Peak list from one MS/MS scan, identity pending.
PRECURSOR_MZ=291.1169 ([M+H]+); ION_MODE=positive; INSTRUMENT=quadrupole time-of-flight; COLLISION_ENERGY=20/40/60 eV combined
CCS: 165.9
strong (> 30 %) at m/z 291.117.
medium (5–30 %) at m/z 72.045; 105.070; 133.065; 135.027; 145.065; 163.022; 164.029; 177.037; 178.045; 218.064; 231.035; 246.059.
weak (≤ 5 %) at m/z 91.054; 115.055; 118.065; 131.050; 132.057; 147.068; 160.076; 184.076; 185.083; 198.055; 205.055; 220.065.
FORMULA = C15H18N2O2S
SMILES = COc1ccc(C)cc1-c1csc(CC(=O)N(C)C)n1
